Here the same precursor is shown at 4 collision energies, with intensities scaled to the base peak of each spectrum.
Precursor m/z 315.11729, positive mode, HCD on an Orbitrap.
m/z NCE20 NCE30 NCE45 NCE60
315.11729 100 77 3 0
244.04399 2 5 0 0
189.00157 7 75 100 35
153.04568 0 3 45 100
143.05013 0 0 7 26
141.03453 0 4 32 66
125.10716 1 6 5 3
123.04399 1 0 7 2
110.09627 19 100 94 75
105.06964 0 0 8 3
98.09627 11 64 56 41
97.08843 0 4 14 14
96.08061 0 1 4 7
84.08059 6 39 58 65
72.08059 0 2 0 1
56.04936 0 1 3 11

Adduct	[M+H]+
Fragments	189.00157 C7H6FO3S+, 110.09627 C7H12N+, 98.09627 C6H12N+, 97.08843 C6H11N+, 84.08059 C5H10N+, 56.04936 C3H6N+
Formula	C14H19FN2O3S
Smiles	C1CCCN1C1CN(S(=O)(=O)c2ccc(OC)c(F)c2)C1
